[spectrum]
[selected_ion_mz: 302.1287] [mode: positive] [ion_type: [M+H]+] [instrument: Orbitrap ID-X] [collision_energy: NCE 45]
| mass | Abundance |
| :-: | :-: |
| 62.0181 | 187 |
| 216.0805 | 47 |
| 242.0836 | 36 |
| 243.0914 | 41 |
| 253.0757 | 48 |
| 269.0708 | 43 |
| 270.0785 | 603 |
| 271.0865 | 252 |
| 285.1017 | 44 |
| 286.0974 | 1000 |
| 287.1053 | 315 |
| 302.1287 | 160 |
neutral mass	301.1215
candidate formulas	C19H15N3O (-0.3 ppm), C11H19N5O3S (+1.9 ppm), C9H21F2N5S2 (+2.6 ppm); 18 CHNOPSFCl formulas within 5 ppm
formula	C19H15N3O
fragments	287.1053 C18H13N3O+; 286.0974 C18H12N3O+; 271.0865 C18H11N2O+; 270.0785 C18H10N2O+; 253.0757 C18H9N2+
smiles	COc1nc(N)c(C#N)c(-c2ccccc2)c1-c1ccccc1
